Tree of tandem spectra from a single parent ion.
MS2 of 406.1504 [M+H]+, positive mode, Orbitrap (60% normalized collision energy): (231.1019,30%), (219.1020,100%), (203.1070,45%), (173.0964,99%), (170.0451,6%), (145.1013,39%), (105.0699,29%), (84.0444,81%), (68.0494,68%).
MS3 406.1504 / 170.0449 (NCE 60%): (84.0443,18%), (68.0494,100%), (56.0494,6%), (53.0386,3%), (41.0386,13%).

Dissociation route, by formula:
C20H24NO8+, minus C13H16O4 gives C7H8NO4+
Formula	C20H23NO8
Smiles	CCCc1cc(=O)oc2c(C)c(OCC(=O)NC(CCC(=O)O)C(=O)O)ccc12
Name	EiM07-16914
